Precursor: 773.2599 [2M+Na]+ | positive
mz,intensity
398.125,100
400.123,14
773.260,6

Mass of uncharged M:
375.1350
Predicted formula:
C19H22ClN3O3
Instrument:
Bruker timsTOF Pro 2
Which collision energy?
20 eV
Collision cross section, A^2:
262.9
